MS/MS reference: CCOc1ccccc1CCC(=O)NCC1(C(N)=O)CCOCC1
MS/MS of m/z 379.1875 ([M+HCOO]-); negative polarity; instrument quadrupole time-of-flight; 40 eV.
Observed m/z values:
  [80.051,6]
  [98.061,5]
  [108.046,7]
  [110.062,59]
  [126.056,7]
  [128.072,100]
  [146.062,2]
  [157.098,11]
  [157.103,2]
  [269.131,3]
  [287.139,13]
  [305.150,8]
  [315.173,25]
  [333.181,9]
Ion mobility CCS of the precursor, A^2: 187.8
